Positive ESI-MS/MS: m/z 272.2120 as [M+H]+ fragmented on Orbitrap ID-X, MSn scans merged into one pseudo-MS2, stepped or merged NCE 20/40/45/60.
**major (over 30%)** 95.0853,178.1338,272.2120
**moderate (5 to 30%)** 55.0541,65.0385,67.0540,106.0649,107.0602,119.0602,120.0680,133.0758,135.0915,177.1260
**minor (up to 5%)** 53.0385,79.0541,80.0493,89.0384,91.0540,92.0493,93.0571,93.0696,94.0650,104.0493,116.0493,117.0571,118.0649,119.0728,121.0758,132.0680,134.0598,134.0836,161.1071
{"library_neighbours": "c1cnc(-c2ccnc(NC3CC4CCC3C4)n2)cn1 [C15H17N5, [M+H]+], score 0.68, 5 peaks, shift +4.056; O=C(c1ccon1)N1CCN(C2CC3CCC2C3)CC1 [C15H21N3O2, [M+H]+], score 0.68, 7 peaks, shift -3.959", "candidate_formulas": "C17H25N3 (-0.5 ppm), C7H23F2N9 (+1.0 ppm), C14H26FN3O (-4.7 ppm)", "formula": "C17H25N3", "smiles": "Nc1ccc(N2CCN(C3CC4CCC3C4)CC2)cc1"}
